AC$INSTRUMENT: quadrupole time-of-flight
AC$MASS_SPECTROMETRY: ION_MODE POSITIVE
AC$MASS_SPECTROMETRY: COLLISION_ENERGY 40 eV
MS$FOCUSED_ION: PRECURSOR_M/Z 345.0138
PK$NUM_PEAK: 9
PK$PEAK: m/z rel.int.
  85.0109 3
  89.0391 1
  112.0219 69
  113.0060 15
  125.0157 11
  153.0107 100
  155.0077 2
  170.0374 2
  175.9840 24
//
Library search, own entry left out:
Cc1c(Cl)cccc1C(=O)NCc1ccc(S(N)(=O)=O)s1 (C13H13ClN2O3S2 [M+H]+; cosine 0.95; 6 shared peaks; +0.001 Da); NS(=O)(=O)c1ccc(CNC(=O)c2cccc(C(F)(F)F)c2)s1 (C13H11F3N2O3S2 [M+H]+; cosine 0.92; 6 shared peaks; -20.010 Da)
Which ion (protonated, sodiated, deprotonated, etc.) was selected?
[M+H]+
Which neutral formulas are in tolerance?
C13H13ClN2O3S2 (+2.6 ppm), C11H9F5N2OS2 (-3.3 ppm), C11H4ClF3N6O2 (+8.4 ppm), C13H10FO8P (-9.3 ppm); 144 CHNOPSFCl formulas within 10 ppm
What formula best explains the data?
C13H13ClN2O3S2
Which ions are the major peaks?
175.9840 C5H6NO2S2+, 153.0107 C8H6ClO+, 125.0157 C7H6Cl+, 112.0219 C5H6NS+
Groups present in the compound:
amide; sulfonamide; benzene ring; thiophene; aryl chloride
Give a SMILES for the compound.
Cc1ccc(C(=O)NCc2ccc(S(N)(=O)=O)s2)c(Cl)c1
Identify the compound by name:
2-chloro-4-methyl-N-[(5-sulfamoylthiophen-2-yl)methyl]benzamide
